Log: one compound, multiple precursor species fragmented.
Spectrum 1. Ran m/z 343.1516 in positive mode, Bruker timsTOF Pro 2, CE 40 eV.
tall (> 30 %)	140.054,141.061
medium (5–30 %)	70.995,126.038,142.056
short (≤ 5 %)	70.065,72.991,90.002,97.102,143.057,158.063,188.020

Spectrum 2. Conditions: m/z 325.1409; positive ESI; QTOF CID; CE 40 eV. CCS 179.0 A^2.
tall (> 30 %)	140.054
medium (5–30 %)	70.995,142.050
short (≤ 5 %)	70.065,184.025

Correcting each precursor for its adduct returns 342.1443 from 343.1516 as [M+H]+; 342.1442 from 325.1409 as [M+H-H2O]+.
Neutral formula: C16H26N2O2S2. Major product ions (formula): from the [M+H]+ precursor, 141.061 C7H11NS+, 140.054 C7H10NS+, 126.038 C6H8NS+. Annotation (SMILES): c1(C(C)C)nc(CS(=O)CC(=O)NC2CCC(C)CC2)cs1.
